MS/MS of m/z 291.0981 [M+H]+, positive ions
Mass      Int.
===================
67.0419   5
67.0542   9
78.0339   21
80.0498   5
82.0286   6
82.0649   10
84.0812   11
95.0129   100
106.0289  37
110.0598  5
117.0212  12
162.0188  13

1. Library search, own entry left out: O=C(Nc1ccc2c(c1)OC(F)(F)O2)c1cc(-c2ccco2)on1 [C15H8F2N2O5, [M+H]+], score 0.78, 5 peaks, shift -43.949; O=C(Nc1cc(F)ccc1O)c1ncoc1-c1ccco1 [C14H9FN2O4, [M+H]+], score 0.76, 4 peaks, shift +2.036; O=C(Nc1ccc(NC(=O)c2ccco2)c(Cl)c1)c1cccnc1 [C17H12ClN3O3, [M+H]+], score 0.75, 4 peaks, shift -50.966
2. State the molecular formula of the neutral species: C14H14N2O5
3. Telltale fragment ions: 84.0812 = tetrahydropyridinium (piperidine type)
4. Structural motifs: carboxylic acid; amide; piperidine; furan
5. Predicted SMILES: O=C(O)C1CCCN(C(=O)c2cc(-c3ccco3)on2)C1
6. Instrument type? Bruker timsTOF Pro 2
7. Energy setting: 60 eV
8. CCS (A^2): 162.8
